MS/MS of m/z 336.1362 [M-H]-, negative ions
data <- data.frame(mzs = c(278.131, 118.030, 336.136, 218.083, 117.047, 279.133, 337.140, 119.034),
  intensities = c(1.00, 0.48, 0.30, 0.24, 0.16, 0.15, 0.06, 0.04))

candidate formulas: C14H22F3N3OS (-0.3 ppm), C12H24F4NO3P (+1.4 ppm), C19H19N3O3 (+2.5 ppm); 49 CHNOPSFCl formulas within 10 ppm
formula: C19H19N3O3
smiles: N#Cc1ccc(OCC(=O)NCc2ccnc(OCC3CC3)c2)cc1
instrument: Bruker timsTOF Pro 2
collision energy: 20 eV
ccs: 188.2
